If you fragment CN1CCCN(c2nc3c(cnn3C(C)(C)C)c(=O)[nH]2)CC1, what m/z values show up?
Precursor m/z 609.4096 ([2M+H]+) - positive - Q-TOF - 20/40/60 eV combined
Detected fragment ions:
```text
* 192.089   14 (C8H10N5O+)
* 248.152   5 (C12H18N5O+)
* 249.147   24 (C11H17N6O+)
* 305.210   100 (C15H25N6O+)
```
CCS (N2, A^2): 233.1
